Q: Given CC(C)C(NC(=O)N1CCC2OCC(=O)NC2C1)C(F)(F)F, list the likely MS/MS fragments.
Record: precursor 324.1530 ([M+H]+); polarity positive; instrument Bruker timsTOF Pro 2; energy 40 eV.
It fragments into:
strong (>30%): 82.0660 123.0559
medium (5-30%): 71.0502 80.0504 97.0401 100.0764 125.0717 155.0823 157.0981
weak (<5%): 111.0929 126.0559 127.0513 127.0876 128.0716 199.0873
